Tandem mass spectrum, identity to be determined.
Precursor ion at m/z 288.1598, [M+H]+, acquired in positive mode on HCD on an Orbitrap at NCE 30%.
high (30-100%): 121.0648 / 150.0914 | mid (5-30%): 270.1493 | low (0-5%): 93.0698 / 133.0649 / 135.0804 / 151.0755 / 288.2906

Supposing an [M+H]+ ion, M works out to 288.1598 - 1.0073 = 287.1525 Da.
5 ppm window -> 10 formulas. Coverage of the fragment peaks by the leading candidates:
C10H21N7OS -1.1 ppm, 99%
C17H21NO3 +1.3 ppm, 100%
C14H22FNO4 -2.7 ppm, 86%
C7H19F2N7O3 +2.7 ppm, 86%
C11H22N5O2P +4.9 ppm, 88%
With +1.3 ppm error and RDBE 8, C17H21NO3 fits the fragments better than the alternatives.
Fragments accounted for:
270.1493 C17H20NO2+, loss of water (H2O)
150.0914 C9H12NO+, loss of C8H10O2
121.0648 C8H9O+, loss of C9H13NO2
Candidate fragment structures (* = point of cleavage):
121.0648 *CCc1ccc(O)cc1
Our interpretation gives ritodrine (C17H21NO3): CC(NCCc1ccc(O)cc1)C(O)c1ccc(O)cc1
What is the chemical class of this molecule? Phenethylamines
